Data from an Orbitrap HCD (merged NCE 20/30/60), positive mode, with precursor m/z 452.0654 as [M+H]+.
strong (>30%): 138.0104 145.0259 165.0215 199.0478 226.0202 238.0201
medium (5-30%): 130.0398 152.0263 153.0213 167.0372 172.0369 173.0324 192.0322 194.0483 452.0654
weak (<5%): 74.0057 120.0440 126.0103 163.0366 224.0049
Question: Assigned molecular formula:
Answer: C18H13ClF3N7S
Question: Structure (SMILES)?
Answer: Cn1c(SCc2nnnn2-c2ccc(C(F)(F)F)cc2)nnc1-c1ccccc1Cl
